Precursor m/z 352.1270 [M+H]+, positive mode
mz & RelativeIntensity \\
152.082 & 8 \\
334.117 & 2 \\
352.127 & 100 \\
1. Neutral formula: C17H16F3N3O2
2. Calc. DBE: 10
3. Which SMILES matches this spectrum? CNC(=O)c1ccc(NC(=O)C(C)c2ccc(C(F)(F)F)cc2)nc1
4. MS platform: Orbitrap ID-X
5. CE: NCE 15
